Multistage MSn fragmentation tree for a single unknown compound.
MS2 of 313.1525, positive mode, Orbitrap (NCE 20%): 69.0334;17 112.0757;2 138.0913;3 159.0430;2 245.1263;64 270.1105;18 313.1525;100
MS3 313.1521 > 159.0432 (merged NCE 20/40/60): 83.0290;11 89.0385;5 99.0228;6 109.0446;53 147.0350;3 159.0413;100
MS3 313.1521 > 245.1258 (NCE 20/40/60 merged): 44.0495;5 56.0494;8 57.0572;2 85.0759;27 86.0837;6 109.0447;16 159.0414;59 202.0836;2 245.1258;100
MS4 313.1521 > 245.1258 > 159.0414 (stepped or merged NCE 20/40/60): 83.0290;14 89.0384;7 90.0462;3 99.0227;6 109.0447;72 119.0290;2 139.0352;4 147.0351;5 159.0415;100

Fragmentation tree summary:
C16H20F3N2O+ -(C4H4O)-> C12H16F3N2+ -(C4H10N2)-> C8H6F3+
adduct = [M+H]+
formula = C16H19F3N2O
smiles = O=C(C1CC1)N1CCN(Cc2ccc(C(F)(F)F)cc2)CC1
